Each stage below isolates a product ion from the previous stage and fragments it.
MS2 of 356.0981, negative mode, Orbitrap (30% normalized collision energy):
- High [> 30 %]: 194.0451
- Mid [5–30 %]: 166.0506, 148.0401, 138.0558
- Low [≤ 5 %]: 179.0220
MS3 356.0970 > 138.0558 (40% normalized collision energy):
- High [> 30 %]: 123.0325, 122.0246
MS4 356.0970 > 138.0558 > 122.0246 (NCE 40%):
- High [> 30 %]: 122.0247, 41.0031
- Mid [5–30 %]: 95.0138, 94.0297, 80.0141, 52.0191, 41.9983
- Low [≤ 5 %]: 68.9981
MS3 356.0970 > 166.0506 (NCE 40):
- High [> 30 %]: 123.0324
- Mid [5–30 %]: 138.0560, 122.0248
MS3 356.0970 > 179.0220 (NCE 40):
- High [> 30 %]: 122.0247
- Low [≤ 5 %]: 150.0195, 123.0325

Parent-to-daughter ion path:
C15H18NO9- -(C8H10O7)-> C7H8NO2- -(CH4)-> C6H4NO2-
C15H18NO9- -(C7H10O6)-> C8H8NO3-
C15H18NO9- -(C7H13O5)-> C8H5NO4-
So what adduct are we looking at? [M-H]-. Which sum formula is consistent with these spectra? C15H19NO9. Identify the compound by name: (2S,3R,4S,5S,6R)-2-[[(2R)-3-hydroxy-7-methoxy-2H-1,4-benzoxazin-2-yl]oxy]-6-(hydroxymethyl)oxane-3,4,5-triol. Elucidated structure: COc1ccc2c(c1)OC(OC1OC(CO)C(O)C(O)C1O)C(=O)N2.
